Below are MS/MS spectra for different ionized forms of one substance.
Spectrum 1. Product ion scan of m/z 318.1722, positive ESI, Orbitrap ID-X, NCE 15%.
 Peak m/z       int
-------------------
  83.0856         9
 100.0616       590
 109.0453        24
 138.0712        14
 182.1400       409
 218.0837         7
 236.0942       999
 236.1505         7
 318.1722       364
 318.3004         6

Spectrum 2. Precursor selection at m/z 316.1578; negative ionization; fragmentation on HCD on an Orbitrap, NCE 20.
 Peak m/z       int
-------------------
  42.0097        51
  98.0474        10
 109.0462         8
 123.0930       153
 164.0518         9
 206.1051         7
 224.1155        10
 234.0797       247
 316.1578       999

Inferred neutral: 317.1649 from 318.1722 as [M+H]+; 317.1651 from 316.1578 as [M-H]-
Formula: C16H20FN5O
Fragments: from the [M+H]+ precursor, 236.0942 C10H11FN5O+; 182.1400 C8H16N5+; 100.0616 C2H6N5+
Smiles: O=C(Cc1ccc(F)cc1)NCc1nnnn1C1CCCCC1
